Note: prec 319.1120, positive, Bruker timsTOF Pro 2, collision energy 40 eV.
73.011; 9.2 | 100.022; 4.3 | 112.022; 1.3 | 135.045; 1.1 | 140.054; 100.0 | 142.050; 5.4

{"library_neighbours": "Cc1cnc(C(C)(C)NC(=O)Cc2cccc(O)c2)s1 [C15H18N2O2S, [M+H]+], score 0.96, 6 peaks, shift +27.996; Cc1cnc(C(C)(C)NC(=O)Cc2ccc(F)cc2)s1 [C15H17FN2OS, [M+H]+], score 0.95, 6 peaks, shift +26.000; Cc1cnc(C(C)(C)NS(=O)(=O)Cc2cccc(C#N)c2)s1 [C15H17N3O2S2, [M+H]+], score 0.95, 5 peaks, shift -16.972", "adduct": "[M+H]+", "formula": "C16H18N2O3S", "fragments": "140.054 C7H10NS+, 100.022 C4H6NS+", "rdbe": "9", "name": "4-({[2-(5-methyl-1,3-thiazol-2-yl)propan-2-yl]carbamoyl}methyl)benzoic acid", "smiles": "Cc1cnc(C(C)(C)NC(=O)Cc2ccc(C(=O)O)cc2)s1"}
